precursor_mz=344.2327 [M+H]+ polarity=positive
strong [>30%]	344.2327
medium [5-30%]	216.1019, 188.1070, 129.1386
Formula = C20H29N3O2
Class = Amino acids, peptides, and analogues
Smiles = CCCN1CCN(C(=O)CN2C(=O)C(C)(C)c3cc(C)ccc32)CC1
Name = 3,3,5-TRIMETHYL-1-[2-OXO-2-(4-PROPYLPIPERAZIN-1-YL)ETHYL]-2,3-DIHYDRO-1H-INDOL-2-ONE
Instrument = Orbitrap ID-X
Collision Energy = NCE 20
